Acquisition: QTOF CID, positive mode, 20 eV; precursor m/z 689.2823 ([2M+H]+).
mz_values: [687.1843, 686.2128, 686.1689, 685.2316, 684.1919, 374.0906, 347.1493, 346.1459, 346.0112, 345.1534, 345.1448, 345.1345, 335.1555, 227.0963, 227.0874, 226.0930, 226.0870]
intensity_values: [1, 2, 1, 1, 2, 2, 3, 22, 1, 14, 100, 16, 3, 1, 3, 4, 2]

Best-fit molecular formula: C18H20N2O5. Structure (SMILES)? COCC(NC(=O)CCNC(=O)c1ccc2ccccc2c1)C(=O)O. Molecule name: 3-methoxy-2-{3-[(naphthalen-2-yl)formamido]propanamido}propanoic acid.
